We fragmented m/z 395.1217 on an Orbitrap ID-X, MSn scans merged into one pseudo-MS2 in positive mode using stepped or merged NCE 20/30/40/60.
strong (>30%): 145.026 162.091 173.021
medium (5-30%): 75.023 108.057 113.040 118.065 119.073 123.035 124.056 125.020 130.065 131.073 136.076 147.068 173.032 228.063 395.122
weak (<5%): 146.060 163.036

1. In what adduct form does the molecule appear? [M+H]+
2. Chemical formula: C19H17F3N2O4
3. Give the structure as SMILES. COc1ccc(N2CC(CNC(=O)c3cccc(C(F)(F)F)c3)OC2=O)cc1
